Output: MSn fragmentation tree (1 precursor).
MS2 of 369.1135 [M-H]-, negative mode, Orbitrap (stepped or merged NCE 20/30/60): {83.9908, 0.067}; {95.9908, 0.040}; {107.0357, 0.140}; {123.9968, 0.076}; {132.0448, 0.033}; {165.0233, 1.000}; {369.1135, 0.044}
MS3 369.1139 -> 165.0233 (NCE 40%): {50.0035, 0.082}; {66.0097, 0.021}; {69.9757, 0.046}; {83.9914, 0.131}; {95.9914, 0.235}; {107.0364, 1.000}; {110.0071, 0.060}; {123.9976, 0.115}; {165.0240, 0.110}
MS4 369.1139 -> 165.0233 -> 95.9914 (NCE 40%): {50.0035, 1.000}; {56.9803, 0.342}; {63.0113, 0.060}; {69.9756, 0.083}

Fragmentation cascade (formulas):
C17H17N6O2S- -(C11H12N2O2)-> C6H5N4S-
1. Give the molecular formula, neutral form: C17H18N6O2S
2. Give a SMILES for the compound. CN(C)C(=O)Cc1ccccc1NC(=O)Nc1cn[nH]c1-c1nccs1
